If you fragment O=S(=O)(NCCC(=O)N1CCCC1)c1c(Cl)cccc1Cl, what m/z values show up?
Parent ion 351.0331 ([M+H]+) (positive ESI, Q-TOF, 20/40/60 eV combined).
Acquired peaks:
72.081 91 C4H10N+
98.060 23 C5H8NO+
108.984 14 C6H2Cl+
126.092 31 C7H12NO+
132.961 8
139.087 7 C7H11N2O+
144.961 41 C6H3Cl2+
160.956 21
163.054 7
172.967 10
205.065 21 C7H13N2O3S+
208.923 43 C6H3Cl2O2S+
237.950 21 C7H6Cl2NO2S+
351.034 100 C13H17Cl2N2O3S+
